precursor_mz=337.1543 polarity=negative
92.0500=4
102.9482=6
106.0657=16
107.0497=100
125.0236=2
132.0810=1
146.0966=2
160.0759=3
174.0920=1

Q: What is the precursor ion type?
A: [M-H]-
Q: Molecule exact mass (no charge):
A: 338.1630
Q: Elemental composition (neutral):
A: C20H22N2O3
Q: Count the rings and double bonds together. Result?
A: 11
Q: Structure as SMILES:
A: Cc1ccccc1OCC(=O)NCC1CC(=O)N(c2ccccc2)C1
Q: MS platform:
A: Orbitrap ID-X
Q: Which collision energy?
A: NCE 60
